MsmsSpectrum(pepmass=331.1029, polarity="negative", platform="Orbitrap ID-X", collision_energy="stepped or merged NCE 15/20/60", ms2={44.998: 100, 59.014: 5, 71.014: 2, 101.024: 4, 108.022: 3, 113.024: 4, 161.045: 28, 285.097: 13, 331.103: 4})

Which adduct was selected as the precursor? [M+HCOO]-. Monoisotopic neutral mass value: 286.1053. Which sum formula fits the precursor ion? C14H19O9-. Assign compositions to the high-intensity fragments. 285.097 C13H17O7-, 161.045 C6H9O5-, 113.024 C5H5O3-, 59.014 C2H3O2-, 44.998 CHO2-. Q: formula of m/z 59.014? C2H3O2-. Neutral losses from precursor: CH2O2 (formic acid from the adduct) to 285.097. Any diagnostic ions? 113.024 = hexuronic-acid or hexose ring fragment, 59.014 = acetate or sugar cross-ring ion. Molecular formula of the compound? C13H18O7. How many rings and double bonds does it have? 5. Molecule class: Organic oxygen compounds > Organooxygen compounds. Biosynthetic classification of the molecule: Shikimates and Phenylpropanoids / Phenylpropanoids (C6-C3) / Cinnamic acids and derivatives. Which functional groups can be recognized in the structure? alcohol; methoxy; glycoside; benzene ring. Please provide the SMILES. COc1ccc(OC2OC(CO)C(O)C(O)C2O)cc1. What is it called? Methylarbutin. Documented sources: Arctostaphylos uva-ursi.
